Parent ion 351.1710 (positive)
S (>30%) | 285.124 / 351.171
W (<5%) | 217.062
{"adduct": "[M+H-H2O]+", "formula": "C21H24N2O4", "fragments": "285.124 C16H17N2O3+, 217.062 C11H9N2O3+", "groups": "carboxylic acid; amide; benzene ring", "smiles": "O=C(NC1CCCC1)c1ccc(NC(=O)C2C3C=CC(C3)C2C(=O)O)cc1", "instrument": "Bruker timsTOF Pro 2", "collision_energy": "20 eV", "ccs": "193.7"}
